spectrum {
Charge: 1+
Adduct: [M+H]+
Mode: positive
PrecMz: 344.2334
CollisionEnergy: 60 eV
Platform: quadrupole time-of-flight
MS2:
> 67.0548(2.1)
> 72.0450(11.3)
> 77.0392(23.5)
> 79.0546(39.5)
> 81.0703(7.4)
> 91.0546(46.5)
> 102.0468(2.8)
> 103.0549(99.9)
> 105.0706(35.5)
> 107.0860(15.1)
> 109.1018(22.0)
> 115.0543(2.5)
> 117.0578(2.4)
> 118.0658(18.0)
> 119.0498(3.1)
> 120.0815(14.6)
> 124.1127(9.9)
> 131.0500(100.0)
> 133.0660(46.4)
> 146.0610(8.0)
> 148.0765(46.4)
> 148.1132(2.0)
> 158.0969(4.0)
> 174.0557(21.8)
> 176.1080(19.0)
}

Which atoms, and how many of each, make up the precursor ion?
C20H30N3O2+
Peak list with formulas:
148.0765 C9H10NO+; 133.0660 C9H9O+; 131.0500 C9H7O+; 105.0706 C8H9+; 103.0549 C8H7+; 91.0546 C7H7+; 79.0546 C6H7+; 77.0392 C6H5+
What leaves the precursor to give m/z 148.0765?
C11H20N2O
Key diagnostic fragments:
91.0546 = benzyl/tropylium, 77.0392 = phenyl
What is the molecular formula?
C20H29N3O2
Hydrogen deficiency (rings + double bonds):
8
Give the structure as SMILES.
CN(C)C(=O)c1cccc(CCNC(=O)NCC2CC3CCC2C3)c1
